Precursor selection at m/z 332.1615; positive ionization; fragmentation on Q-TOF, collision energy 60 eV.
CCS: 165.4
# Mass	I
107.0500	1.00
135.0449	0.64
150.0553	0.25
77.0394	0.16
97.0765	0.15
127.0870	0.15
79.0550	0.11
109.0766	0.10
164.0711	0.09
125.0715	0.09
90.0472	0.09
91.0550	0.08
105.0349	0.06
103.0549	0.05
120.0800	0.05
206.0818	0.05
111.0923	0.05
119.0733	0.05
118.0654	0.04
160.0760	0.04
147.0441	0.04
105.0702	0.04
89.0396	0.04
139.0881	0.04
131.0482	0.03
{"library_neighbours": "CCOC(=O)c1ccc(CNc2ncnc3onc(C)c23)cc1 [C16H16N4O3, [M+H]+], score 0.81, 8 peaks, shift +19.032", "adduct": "[M+H]+", "formula": "C17H21N3O4", "fragments": "150.0553 C8H8NO2+, 135.0449 C8H7O2+, 127.0870 C6H11N2O+, 109.0766 C6H9N2+, 107.0500 C7H7O+, 97.0765 C5H9N2+, 79.0550 C6H7+, 77.0394 C6H5+", "diagnostic_ions": "91.0550 = benzyl/tropylium, 77.0394 = phenyl", "smiles": "Cc1nn(C)c(C)c1OCC(=O)N(C)Cc1ccc(C(=O)O)cc1"}
